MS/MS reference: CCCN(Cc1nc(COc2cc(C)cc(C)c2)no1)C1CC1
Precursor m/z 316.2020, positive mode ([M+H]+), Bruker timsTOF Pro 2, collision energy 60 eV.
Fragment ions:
70.0656:159 77.0388:104 79.0547:52 84.0812:395 91.0546:45 105.0705:58 112.1127:999
